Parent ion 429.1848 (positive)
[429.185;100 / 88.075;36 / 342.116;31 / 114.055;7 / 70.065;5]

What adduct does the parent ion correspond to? [M+H]+
What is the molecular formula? C21H22F2N6O2
What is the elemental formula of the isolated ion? C21H23F2N6O2+
Key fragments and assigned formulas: 342.116 C17H14F2N5O+; 114.055 C5H8NO2+; 88.075 C4H10NO+
Key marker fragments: 70.065 = pyrrolinium (proline/pyrrolidine immonium)
Which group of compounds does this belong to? Pyrrolidines / Phenylpyrrolidines
Deduced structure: c1(F)ccc(F)c(C2CCCN2c2ccn3ncc(NC(=O)N4CCC(O)C4)c3n2)c1
Which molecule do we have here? Larotrectinib
Instrument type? Orbitrap ID-X
Collision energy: 20% (normalized)
